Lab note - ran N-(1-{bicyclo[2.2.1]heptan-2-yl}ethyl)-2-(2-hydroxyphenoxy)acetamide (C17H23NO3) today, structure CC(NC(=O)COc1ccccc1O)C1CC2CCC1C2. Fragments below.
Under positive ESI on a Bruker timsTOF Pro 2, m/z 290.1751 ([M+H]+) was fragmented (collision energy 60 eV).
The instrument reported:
Major (>30%) | 77.039	79.055	81.070	95.050
Moderate (5-30%) | 65.039	67.055	93.034	110.036
Minor (<5%) | 91.054	93.070	123.045
Ion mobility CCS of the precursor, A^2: 173.8
